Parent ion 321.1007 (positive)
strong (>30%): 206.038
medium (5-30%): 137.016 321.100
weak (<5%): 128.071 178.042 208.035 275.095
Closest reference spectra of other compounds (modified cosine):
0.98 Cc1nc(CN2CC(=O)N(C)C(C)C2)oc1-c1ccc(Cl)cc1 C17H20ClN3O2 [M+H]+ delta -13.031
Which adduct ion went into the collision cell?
[M+H]+
Which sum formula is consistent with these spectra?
C16H17ClN2O3
Can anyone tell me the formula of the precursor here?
C16H18ClN2O3+
Major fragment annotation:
206.038 C11H9ClNO+
What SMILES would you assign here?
Cc1nc(CN2CCCC2C(=O)O)oc1-c1ccc(Cl)cc1
What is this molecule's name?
(2R)-1-{[5-(4-chlorophenyl)-4-methyl-1,3-oxazol-2-yl]methyl}pyrrolidine-2-carboxylic acid
MS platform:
Bruker timsTOF Pro 2
Collision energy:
20 eV
CCS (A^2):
177.5
